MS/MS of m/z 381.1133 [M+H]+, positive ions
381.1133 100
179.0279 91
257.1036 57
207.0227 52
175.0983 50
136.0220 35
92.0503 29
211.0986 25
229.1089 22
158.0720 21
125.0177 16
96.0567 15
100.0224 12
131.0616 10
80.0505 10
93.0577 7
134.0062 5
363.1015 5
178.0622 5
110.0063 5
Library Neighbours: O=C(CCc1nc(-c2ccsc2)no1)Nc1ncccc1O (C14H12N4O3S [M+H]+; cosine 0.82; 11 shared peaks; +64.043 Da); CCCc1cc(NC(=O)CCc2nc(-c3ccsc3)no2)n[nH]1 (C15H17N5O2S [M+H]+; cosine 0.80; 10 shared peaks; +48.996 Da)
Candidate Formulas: C18H16N6O2S (+1.3 ppm), C15H23ClFN2O4P (-2.0 ppm), C12H20F4N2O5S (+8.2 ppm); 163 CHNOPSFCl formulas within 10 ppm
Formula: C18H16N6O2S
Smiles: O=C(CCc1nc(-c2ccsc2)no1)Nc1ccn(Cc2ccncc2)n1
Name: N-{1-[(pyridin-4-yl)methyl]-1H-pyrazol-3-yl}-3-[3-(thiophen-3-yl)-1,2,4-oxadiazol-5-yl]propanamide
Instrument: Bruker timsTOF Pro 2
Collision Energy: 20/40/60 eV combined
Ccs: 177.6
